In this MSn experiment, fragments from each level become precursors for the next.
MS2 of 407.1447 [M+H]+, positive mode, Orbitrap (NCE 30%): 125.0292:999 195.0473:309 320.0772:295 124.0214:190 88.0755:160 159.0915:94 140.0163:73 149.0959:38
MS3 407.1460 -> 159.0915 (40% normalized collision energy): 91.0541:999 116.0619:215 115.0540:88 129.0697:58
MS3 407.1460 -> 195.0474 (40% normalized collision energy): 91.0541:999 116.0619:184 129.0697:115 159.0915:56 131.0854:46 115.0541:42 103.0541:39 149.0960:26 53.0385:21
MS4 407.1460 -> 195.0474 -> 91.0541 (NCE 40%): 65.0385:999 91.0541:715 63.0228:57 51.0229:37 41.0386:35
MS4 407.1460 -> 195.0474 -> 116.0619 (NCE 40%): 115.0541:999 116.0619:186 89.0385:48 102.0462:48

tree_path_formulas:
C20H27N2O3S2+ -(C10H16N2OS)-> C10H11O2S+ -(C3H4O2S)-> C7H7+
C20H27N2O3S2+ -(C10H16N2OS)-> C10H11O2S+ -(CH3O2S)-> C9H8+
Question: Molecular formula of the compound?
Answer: C20H26N2O3S2
Question: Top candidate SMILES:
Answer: O=S(=O)(NCC(c1cccs1)N1CCOCC1)c1ccc2c(c1)CCCC2
